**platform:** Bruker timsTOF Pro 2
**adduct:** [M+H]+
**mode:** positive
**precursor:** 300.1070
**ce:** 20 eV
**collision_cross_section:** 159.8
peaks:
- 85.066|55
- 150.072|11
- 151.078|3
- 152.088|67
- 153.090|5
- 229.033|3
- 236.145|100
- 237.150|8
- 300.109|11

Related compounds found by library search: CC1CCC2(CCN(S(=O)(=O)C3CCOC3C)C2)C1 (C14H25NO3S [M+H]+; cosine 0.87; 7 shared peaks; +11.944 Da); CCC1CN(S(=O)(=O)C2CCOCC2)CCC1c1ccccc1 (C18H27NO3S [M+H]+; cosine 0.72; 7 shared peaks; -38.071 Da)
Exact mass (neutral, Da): 299.0991
Elemental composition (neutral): C14H18FNO3S
Top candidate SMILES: CC1OCCC1S(=O)(=O)N1CCc2c(F)cccc2C1
